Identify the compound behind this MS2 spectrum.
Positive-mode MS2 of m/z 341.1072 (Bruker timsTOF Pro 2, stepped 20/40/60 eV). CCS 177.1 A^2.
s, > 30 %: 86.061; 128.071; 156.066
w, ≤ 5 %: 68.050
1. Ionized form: [M+H]+
2. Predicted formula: C16H18ClFN2O3
3. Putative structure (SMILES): CC(=O)N1CC(O)CC1C(=O)N1CCc2c(Cl)cc(F)cc2C1
